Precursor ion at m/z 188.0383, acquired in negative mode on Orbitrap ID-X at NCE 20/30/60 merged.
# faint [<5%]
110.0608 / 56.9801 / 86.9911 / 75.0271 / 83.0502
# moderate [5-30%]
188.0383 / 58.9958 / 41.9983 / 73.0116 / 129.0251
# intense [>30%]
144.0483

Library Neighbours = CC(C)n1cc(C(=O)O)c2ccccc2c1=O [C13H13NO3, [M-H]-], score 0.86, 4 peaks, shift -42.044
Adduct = [M-H]-
Neutral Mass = 189.0460
Formula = C7H11NO3S
Precursor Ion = C7H10NO3S-
Fragments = 144.0483 C6H10NOS-, 129.0251 C5H7NOS-, 110.0608 C6H8NO-, 73.0116 C3H5S-, 58.9958 C2H3S-, 41.9983 CNO-
Diagnostic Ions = 41.9983 = cyanate
Smiles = CC1(C)SCC(C(=O)O)NC1=O
